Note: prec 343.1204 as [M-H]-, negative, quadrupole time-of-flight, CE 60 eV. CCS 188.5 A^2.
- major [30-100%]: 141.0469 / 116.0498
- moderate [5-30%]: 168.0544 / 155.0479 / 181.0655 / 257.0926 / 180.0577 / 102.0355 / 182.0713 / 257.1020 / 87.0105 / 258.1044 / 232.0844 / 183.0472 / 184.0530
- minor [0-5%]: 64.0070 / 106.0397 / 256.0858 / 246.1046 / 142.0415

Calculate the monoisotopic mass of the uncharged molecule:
344.1273
Deduce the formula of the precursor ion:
C20H15N4O2-
Fragment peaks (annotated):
232.0844 C15H10N3-; 168.0544 C10H6N3-; 141.0469 C9H5N2-
What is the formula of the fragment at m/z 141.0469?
C9H5N2-
Determine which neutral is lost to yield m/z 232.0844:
C5H5NO2
So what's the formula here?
C20H16N4O2
RDBE:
15
Which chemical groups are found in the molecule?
amide, benzene ring, pyrazole
Q: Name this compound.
N-(1,3-diphenyl-1H-pyrazol-5-yl)-3-methyl-1,2-oxazole-5-carboxamide
Please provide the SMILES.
Cc1cc(C(=O)Nc2cc(-c3ccccc3)nn2-c2ccccc2)on1
